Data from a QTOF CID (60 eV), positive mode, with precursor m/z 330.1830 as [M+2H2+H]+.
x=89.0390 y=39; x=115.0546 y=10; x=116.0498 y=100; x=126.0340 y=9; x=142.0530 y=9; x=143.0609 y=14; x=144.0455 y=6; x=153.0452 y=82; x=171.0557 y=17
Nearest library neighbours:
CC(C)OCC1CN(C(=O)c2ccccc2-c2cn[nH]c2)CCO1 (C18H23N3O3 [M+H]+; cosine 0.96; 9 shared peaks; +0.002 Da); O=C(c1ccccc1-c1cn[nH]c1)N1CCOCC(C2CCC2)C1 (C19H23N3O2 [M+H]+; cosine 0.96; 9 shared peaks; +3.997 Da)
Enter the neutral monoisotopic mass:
325.1460
Which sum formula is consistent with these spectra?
C15H23N3O3S
Predicted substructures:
amide, aniline nitrogen, sulfonamide, benzene ring, piperazine
Identify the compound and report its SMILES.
Cc1cccc(N2CCN(C(=O)CN(C)S(C)(=O)=O)CC2)c1
